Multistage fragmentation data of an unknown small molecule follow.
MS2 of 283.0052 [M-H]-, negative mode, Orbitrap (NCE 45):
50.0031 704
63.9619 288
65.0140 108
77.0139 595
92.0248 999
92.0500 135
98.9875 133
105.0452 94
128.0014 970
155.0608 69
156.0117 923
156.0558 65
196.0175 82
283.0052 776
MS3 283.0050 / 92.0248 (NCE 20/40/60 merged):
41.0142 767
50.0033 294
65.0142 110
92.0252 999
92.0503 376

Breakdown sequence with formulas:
C10H8ClN4O2S-, minus C6H6ClNO2S gives C4H2N3-
1. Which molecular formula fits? C10H9ClN4O2S
2. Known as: Sulfachloropyridazine
3. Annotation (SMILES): Nc1ccc(S(=O)(=O)Nc2ccc(Cl)nn2)cc1
